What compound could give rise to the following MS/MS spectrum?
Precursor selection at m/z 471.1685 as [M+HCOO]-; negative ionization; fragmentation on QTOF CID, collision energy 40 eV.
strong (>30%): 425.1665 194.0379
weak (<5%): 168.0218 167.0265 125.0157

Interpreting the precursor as [M+HCOO]- gives M = 471.1685 - 44.9982, i.e. 426.1703 Da.
Elemental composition C24H27ClN2O3 (-1.7 ppm, RDBE 12), picked from 174 formulas within 10 ppm.
Fragment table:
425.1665 C24H26ClN2O3-, loss of formic acid from the adduct (CH2O2)
194.0379 C10H9ClNO-, loss of C15H19NO4
168.0218 C8H7ClNO-, loss of C17H21NO4
167.0265 C9H8ClO-, loss of C16H20N2O4
125.0157 C7H6Cl-, loss of C18H22N2O5
Output: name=3-chloro-N-{6-[4-(methoxymethyl)benzoyl]-6-azaspiro[3.4]octan-2-yl}-4-methylbenzamide; formula=C24H27ClN2O3; smiles=c1cc(C(=O)NC2CC3(CCN(C(=O)c4ccc(COC)cc4)C3)C2)cc(Cl)c1C
